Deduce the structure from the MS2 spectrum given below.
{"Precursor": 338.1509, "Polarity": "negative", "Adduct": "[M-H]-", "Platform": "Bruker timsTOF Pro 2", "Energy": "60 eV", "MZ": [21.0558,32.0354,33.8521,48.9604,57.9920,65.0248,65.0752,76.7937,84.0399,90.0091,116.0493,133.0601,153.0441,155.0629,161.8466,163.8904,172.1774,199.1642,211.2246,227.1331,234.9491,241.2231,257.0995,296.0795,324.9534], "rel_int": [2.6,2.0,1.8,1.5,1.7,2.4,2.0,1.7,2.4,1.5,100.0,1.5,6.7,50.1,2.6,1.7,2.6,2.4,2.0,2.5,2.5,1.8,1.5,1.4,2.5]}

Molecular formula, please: C19H21N3O3
Any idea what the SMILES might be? c1c(C(=O)NC2CC(O)C23CCOCC3)n(CC#N)c2ccccc12
